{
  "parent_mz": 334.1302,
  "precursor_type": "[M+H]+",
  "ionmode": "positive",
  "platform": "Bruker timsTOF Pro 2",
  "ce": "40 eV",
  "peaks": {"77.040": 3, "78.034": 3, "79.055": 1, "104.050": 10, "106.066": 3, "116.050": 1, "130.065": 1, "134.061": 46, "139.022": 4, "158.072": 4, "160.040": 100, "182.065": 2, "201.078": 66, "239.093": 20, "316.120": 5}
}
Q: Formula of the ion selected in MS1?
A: C18H16N5O2+
Q: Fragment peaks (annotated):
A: 239.093 C13H11N4O+, 201.078 C10H9N4O+, 160.040 C9H6NO2+, 134.061 C8H8NO+, 104.050 C7H6N+
Q: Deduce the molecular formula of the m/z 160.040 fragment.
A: C9H6NO2+
Q: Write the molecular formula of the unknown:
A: C18H15N5O2
Q: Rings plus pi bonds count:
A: 14
Q: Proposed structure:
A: Cc1ccc2oc(C(=O)Nc3cc(C)nn3-c3ccccn3)cc2n1
Q: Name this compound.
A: 5-methyl-N-[3-methyl-1-(pyridin-2-yl)-1H-pyrazol-5-yl]furo[3,2-b]pyridine-2-carboxamide
